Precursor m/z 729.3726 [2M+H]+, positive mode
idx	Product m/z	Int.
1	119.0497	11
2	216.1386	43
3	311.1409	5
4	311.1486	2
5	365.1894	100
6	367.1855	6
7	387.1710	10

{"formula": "C19H28N2O3S", "fragments": "365.1894 C19H29N2O3S+; 216.1386 C14H18NO+; 119.0497 C8H7O+", "name": "N-cyclobutyl-N-[1-(3-methylbenzoyl)azepan-4-yl]methanesulfonamide", "smiles": "Cc1cccc(C(=O)N2CCCC(N(C3CCC3)S(C)(=O)=O)CC2)c1", "instrument": "Bruker timsTOF Pro 2", "collision_energy": "40 eV", "ccs": "266.4"}
